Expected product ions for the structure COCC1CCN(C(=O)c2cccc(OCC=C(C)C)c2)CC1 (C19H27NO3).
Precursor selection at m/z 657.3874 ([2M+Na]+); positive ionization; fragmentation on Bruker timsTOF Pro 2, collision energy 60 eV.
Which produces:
# strong, above 30% of base peak
340.189
# medium, 5-30%
272.127
# weak, below 5%
272.133; 121.030
CCS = 273.1
